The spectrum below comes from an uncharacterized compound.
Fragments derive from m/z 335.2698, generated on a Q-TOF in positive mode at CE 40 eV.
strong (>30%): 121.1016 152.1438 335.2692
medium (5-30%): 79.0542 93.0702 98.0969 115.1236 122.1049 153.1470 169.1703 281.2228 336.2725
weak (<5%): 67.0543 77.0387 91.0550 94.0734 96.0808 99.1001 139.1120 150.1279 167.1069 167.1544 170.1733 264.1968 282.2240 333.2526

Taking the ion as [M+H]+, the neutral mass is 335.2698 - 1.0073 = 334.2625 Da.
10 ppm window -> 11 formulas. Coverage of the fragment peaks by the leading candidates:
C13H34N8S -0.6 ppm, 38%
C20H34N2O2 +1.5 ppm, 86%
C13H31FN8O +6.1 ppm, 37%
C16H30N8 +9.5 ppm, 81%
Result: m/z 264.1968 explained (C16H26NO2+, C20H34N2O2); not explained (C16H30N8).
C20H34N2O2 is favoured by the fragmentation data (+1.5 ppm; RDBE 5).
Fragment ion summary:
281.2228 C16H29N2O2+, loss of C4H6
169.1703 C10H21N2+, loss of C10H14O2
152.1438 C10H18N+, loss of C10H17NO2
139.1120 C9H15O+, loss of C11H20N2O
121.1016 C9H13+, loss of C11H22N2O2
115.1236 C6H15N2+, loss of C14H20O2
98.0969 C6H12N+, loss of C14H23NO2
93.0702 C7H9+, loss of C13H26N2O2
79.0542 C6H7+, loss of C14H28N2O2
Substructures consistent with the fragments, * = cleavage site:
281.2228 *N1CCC(CNC(=O)C2CC3CC(O)CC(C3)C2)CC1
169.1703 *NCC1CCN(CC2CC2)CC1
152.1438 *CC1CCN(CC2CC2)CC1
139.1120 *C1CC2CC(O)CC(C1)C2
Identified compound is N-{[1-(cyclopropylmethyl)piperidin-4-yl]methyl}-7-hydroxybicyclo[3.3.1]nonane-3-carboxamide; C20H34N2O2; O=C(NCC1CCN(CC2CC2)CC1)C1CC2CC(O)CC(C2)C1
